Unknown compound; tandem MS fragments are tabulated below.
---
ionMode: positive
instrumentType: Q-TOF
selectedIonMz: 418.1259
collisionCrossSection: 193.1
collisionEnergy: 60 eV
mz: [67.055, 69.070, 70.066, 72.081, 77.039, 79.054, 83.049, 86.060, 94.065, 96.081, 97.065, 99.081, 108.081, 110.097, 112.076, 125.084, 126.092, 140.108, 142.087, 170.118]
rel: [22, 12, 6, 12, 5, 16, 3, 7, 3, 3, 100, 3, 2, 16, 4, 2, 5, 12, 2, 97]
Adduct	[M+H]+
Formula	C17H19ClF3N5O2
Smiles	FC(F)(F)c1cc(Cl)ccc1-n1nnnc1CN1CCOC2(CCOCC2)C1
